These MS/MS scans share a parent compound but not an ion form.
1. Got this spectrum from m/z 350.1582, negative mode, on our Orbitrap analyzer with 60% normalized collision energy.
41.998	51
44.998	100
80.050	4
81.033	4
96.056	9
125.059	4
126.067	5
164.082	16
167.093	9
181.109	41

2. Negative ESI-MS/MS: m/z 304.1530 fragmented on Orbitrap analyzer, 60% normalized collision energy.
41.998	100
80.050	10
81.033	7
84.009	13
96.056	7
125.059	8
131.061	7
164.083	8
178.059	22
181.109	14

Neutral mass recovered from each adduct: 305.1600 from 350.1582 as [M+HCOO]-, 305.1603 from 304.1530 as [M-H]-.
formula	C13H19N7O2
fragments	from the [M+HCOO]- precursor, 181.109 C8H13N4O-; 167.093 C7H11N4O-; 164.082 C8H10N3O-; 96.056 C4H6N3-; 41.998 CNO-
smiles	COCc1nc2n(n1)CC(NC(=O)Nc1cnn(C)c1)CC2
